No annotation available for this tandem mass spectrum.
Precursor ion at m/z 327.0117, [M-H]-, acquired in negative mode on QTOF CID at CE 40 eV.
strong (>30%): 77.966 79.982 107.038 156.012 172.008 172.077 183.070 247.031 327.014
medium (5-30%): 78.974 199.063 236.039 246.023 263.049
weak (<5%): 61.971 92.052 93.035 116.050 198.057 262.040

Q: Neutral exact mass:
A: 328.0188
Q: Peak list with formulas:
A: 247.031 C12H9NO3S-, 172.008 C6H6NO3S-, 79.982 H2NO2S-
Q: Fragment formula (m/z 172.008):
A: C6H6NO3S-
Q: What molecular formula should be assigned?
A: C12H12N2O5S2
Q: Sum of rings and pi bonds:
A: 8
Q: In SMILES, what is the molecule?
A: NS(=O)(=O)c1ccc(Oc2ccc(S(N)(=O)=O)cc2)cc1
